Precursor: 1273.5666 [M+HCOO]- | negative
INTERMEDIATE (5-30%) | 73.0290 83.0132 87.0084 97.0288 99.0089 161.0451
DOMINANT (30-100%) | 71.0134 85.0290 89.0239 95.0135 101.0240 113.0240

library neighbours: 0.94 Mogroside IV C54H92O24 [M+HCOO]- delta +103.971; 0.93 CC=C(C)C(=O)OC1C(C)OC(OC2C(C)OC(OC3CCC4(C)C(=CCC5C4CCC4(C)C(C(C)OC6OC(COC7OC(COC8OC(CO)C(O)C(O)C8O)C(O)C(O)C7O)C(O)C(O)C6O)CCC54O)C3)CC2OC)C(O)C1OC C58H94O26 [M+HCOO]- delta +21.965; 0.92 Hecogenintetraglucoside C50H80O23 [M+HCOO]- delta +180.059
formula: C56H92O29
fragments: 161.0451 C6H9O5-, 113.0240 C5H5O3-, 101.0240 C4H5O3-, 95.0135 C5H3O2-, 89.0239 C3H5O3-, 87.0084 C3H3O3-, 85.0290 C4H5O2-, 71.0134 C3H3O2-
rdbe: 11
class: Steroidal glycosides
np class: Terpenoids > Steroids
smiles: C1(OC2C(O)C(CO)OC(OC3C(CO)OC(OC4CC5CCC6C(CCC7(C)C6C(O)C6OC8(CCC(C)CO8)C(C)C67)C5(C)CC4O)C(O)C3O)C2OC2OC(CO)C(O)C(OC3OC(CO)C(O)C(O)C3O)C2O)OCC(O)C(O)C1O
name: Digitonin
main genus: Digitalis
instrument: Orbitrap ID-X
collision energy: NCE 60%
